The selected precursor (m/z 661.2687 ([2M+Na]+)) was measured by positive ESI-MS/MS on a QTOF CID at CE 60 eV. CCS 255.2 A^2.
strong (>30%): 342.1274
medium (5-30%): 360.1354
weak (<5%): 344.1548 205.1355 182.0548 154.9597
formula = C15H20F3NO3
